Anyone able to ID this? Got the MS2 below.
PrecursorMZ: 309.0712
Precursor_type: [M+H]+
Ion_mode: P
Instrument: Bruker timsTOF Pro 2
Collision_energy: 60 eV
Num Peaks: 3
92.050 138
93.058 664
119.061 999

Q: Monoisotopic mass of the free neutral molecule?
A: 308.0631
Q: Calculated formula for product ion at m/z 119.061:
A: C7H7N2+
Q: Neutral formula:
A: C14H13FN2O3S
Q: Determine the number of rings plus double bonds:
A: 9
Q: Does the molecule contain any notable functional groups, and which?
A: methoxy; aniline nitrogen; sulfonamide; benzene ring; pyridine; aryl fluoride
Q: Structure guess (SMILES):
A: COc1cc(S(=O)(=O)N2CCc3cnccc32)ccc1F
